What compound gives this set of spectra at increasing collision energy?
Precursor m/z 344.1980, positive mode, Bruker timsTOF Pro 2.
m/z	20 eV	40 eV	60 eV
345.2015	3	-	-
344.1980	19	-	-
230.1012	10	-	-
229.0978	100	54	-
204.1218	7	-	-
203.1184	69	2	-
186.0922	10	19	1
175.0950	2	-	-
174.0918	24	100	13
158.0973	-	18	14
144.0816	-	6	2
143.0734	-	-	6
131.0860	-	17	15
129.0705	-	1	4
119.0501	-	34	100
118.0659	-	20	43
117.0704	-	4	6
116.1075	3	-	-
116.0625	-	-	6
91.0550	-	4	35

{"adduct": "[M+H]+", "formula": "C19H25N3O3", "name": "1-(4-hydroxycyclohexyl)-3-{2-[2-(4-methylphenyl)-1,3-oxazol-4-yl]ethyl}urea", "smiles": "C(CNC(=O)NC1CCC(O)CC1)c1coc(-c2ccc(C)cc2)n1"}
